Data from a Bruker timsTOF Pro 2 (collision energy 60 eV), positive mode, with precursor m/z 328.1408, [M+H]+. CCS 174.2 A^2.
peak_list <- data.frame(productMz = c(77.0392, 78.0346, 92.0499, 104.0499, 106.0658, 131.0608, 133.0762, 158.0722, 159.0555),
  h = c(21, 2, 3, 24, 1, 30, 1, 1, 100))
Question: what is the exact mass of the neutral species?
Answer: 327.1331
Question: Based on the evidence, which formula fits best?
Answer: C16H17N5O3
Question: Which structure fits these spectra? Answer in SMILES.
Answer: Cc1ccn2ncc(C(=O)NC3COCC3Oc3cn[nH]c3)c2c1
